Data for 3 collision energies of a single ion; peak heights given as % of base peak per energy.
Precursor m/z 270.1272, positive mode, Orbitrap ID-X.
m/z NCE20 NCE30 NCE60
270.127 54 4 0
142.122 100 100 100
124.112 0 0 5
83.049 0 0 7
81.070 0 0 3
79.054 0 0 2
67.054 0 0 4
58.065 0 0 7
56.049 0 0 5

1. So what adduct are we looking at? [M+H]+
2. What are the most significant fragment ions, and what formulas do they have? 142.122 C8H16NO+
3. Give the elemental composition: C12H19N3O2S
4. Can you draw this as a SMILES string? n1ccsc1NC(=O)C(C)N1CCC(CO)CC1
